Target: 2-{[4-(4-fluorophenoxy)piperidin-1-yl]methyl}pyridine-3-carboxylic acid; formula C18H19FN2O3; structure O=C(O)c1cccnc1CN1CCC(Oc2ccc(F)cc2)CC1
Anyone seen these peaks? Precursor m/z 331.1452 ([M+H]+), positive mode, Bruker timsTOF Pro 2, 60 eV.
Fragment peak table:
strong (>30%): 163.0508 136.0399 109.0451 108.0446 96.0811 93.0575 92.0497 82.0653 80.0496
medium (5-30%): 165.0689 147.0563 125.0399 120.0451 97.0887 95.0291 84.0808 78.0337 68.0496
